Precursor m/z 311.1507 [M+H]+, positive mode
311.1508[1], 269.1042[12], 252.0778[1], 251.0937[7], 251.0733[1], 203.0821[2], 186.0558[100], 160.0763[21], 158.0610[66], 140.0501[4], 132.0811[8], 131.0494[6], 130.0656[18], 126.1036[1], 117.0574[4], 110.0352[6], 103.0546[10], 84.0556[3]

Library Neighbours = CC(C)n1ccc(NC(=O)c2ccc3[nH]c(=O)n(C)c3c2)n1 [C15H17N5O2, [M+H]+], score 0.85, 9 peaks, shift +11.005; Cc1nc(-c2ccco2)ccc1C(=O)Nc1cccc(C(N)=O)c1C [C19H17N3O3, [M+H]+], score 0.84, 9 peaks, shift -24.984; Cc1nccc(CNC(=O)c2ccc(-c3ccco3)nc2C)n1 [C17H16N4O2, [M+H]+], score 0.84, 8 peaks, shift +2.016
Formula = C17H18N4O2
Precursor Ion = C17H19N4O2+
Smiles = c1coc(-c2ccc(C(=O)Nc3ccnn3C(C)C)c(C)n2)c1
Instrument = Bruker timsTOF Pro 2
Collision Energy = 40 eV
Ccs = 174.6
